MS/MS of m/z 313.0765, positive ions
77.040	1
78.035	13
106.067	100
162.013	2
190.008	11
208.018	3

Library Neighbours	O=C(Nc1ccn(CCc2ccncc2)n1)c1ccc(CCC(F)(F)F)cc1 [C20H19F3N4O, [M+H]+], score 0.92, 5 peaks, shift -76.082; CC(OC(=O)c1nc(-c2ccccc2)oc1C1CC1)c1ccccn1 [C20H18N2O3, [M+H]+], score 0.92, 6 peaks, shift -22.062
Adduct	[M+H]+
Formula	C15H12N4O2S
Precursor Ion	C15H13N4O2S+
Fragments	190.008 C8H4N3OS+; 106.067 C7H8N+; 78.035 C5H4N+
Smiles	CC(OC(=O)c1csc(-c2cnccn2)n1)c1ccccn1
Instrument	Bruker timsTOF Pro 2
Collision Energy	stepped 20/40/60 eV
Ccs	168.3
